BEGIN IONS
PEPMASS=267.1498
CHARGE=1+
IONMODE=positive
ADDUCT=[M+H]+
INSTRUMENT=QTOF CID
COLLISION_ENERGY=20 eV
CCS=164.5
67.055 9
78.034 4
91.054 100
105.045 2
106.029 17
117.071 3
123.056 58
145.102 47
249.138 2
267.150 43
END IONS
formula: C17H18N2O
name: N-[(1-phenylcyclobutyl)methyl]pyridine-2-carboxamide
smiles: O=C(NCC1(c2ccccc2)CCC1)c1ccccn1
